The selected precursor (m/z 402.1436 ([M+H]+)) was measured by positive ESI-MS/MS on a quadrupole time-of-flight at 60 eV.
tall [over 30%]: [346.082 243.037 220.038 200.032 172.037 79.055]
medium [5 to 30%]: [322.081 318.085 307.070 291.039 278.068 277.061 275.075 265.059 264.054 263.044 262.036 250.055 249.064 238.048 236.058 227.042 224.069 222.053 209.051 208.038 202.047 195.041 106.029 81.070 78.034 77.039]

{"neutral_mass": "401.1351", "precursor_ion": "C21H19F3N3O2+", "formula": "C21H18F3N3O2", "rdbe": "13", "groups": "amide; benzene ring; pyridine; pyrrolidine; trifluoromethyl", "smiles": "Cc1noc2nc(-c3cccc(C(F)(F)F)c3)cc(C(=O)N3CC4CC3(C)C4)c12"}
